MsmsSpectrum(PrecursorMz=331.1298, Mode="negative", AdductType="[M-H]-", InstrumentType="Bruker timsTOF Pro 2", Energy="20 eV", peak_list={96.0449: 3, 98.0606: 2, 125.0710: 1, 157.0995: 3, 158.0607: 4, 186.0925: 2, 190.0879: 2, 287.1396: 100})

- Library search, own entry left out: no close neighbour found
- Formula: C17H20N2O5
- Can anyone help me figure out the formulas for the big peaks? 287.1396 C16H19N2O3-; 158.0607 C10H8NO-; 157.0995 C7H13N2O2-; 96.0449 C5H6NO-
- Suggested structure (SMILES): CC(=O)NCC1CN(Cc2ccc3oc(C(=O)O)cc3c2)CCO1
